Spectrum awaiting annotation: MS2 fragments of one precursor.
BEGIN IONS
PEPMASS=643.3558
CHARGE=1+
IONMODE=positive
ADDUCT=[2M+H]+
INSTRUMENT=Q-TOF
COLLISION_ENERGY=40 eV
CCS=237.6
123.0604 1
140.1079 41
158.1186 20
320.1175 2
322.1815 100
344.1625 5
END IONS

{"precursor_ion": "C36H49F2N2O6+", "formula": "C18H24FNO3", "smiles": "c1(F)cccc(C(C)CC(=O)N2CCCCC2CCC(=O)O)c1"}
